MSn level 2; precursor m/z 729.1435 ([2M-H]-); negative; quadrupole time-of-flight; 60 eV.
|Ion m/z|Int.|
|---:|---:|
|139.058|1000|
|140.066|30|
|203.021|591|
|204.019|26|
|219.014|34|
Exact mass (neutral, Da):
365.0756
Q: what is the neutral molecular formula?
C17H19NO4S2
Main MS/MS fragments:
203.021 C8H11O2S2-, 140.066 C8H12S-, 139.058 C8H11S-
Which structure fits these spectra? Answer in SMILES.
CC(C)(C)c1ccc(S(=O)(=O)N2c3ccccc3CC2C(=O)O)s1
